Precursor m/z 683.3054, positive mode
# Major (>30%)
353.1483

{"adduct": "[2M+Na]+", "neutral_mass": "330.1580", "formula": "C18H22N2O4", "precursor_ion": "C36H44N4NaO8+", "fragments": "353.1483 C18H22N2NaO4+", "instrument": "Bruker timsTOF Pro 2", "collision_energy": "40 eV", "ccs": "250.3"}
